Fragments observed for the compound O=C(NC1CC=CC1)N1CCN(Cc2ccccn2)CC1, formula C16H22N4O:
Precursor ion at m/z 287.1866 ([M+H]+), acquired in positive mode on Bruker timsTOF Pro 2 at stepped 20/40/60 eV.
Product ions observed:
178.134 999 C10H16N3+
135.092 150 C8H11N2+
99.092 143 C5H11N2+
92.050 106 C6H6N+
70.065 43 C4H8N+
84.068 35 C4H8N2+
176.118 26 C10H14N3+
80.050 23 C5H6N+
85.076 21 C4H9N2+
121.077 20 C7H9N2+
Collision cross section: 168.5
